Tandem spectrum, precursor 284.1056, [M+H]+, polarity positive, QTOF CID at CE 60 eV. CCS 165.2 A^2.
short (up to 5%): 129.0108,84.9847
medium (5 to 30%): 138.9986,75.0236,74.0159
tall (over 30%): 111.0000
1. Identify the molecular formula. C14H18ClNO3
2. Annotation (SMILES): CC(C)(C)CN(CC(=O)O)C(=O)c1ccc(Cl)cc1
